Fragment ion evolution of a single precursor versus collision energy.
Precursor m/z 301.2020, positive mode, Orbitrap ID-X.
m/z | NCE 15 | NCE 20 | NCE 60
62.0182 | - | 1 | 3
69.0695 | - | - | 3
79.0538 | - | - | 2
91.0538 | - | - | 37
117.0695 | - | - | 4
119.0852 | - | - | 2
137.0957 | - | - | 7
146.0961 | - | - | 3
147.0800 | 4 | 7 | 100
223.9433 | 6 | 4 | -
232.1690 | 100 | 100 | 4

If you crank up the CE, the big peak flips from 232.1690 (C15H22NO+) to 147.0800 (C10H11O+).
{"adduct": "[M+H]+", "fragments": "232.1690 C15H22NO+; 147.0800 C10H11O+; 91.0538 C7H7+", "formula": "C17H24N4O", "smiles": "CCCc1ccc(C(=O)NC(Cn2ccnn2)C(C)C)cc1"}
